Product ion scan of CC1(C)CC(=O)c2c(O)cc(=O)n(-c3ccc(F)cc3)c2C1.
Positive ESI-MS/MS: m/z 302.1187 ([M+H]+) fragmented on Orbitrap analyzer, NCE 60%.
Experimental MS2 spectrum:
| m/z | rel. int. | ion |
|---|---|---|
| 302.1189 | 100 | C17H17FNO3+ |
| 260.1080 | 48 | C15H15FNO2+ |
| 246.0560 | 32 | C13H9FNO3+ |
| 204.0453 | 25 | C11H7FNO2+ |
| 136.0554 | 19 |  |
| 83.0487 | 17 | C5H7O+ |
| 272.0719 | 14 | C15H11FNO3+ |
| 176.0504 | 14 | C10H7FNO+ |
| 222.0560 | 12 |  |
| 218.0610 | 11 | C12H9FNO2+ |
| 230.0611 | 10 | C13H9FNO2+ |
